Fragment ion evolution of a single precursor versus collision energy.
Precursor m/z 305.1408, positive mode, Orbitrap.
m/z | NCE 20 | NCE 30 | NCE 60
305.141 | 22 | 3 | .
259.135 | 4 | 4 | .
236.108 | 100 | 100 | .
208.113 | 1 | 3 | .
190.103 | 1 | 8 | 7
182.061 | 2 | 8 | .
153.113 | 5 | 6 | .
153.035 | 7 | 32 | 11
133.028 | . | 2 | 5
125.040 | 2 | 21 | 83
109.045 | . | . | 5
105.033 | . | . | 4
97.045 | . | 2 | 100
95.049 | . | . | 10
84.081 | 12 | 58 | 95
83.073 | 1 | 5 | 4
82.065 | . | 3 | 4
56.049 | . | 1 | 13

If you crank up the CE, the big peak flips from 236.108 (C13H15FNO2+) to 97.045 (C6H6F+).
- Which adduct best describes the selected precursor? [M+H]+
- Annotate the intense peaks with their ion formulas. 236.108 C13H15FNO2+, 153.035 C8H6FO2+, 125.040 C7H6FO+, 97.045 C6H6F+, 84.081 C5H10N+, 56.049 C3H6N+
- Give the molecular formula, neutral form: C15H17FN4O2
- What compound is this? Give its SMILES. O=C(O)C(c1ccccc1F)N1CCCC(n2cncn2)C1
